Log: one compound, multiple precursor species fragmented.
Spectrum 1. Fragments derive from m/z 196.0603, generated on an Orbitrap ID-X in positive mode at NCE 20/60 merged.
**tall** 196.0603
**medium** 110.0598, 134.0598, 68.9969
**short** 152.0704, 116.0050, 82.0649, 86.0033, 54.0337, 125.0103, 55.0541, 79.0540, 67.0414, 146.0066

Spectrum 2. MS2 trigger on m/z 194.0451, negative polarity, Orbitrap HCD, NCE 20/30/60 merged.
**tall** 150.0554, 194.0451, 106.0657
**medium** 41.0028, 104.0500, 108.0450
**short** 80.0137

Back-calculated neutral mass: 195.0530 from 196.0603 as [M+H]+; 195.0524 from 194.0451 as [M-H]-.
FORMULA	C9H9NO4
FRAGMENTS	from the [M-H]- precursor, 150.0554 C8H8NO2-, 108.0450 C6H6NO-, 106.0657 C7H8N-, 104.0500 C7H6N-
SMILES	O=C(O)c1c(O)cc(=O)n2c1CCC2
